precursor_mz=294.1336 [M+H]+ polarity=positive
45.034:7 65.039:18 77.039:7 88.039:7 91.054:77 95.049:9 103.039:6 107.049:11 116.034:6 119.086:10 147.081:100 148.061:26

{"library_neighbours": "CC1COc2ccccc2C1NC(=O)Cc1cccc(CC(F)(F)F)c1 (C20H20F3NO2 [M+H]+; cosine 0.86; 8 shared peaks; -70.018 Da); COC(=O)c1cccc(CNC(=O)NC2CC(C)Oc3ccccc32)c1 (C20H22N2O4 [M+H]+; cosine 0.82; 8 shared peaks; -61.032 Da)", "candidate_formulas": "C15H19NO5 (0.0 ppm), C13H21F2NO2S (+0.7 ppm), C10H20ClN5O3 (+2.9 ppm), C16H23NS2 (-3.0 ppm); 12 CHNOPSFCl formulas within 5 ppm", "formula": "C15H19NO5", "diagnostic_ions": "91.054 = benzyl/tropylium, 77.039 = phenyl", "rdbe": "7", "smiles": "COC(=O)COCC(=O)NC1CC(C)Oc2ccccc21", "instrument": "Orbitrap ID-X, MSn scans merged into one pseudo-MS2", "collision_energy": "NCE 15/20/40/60 merged"}
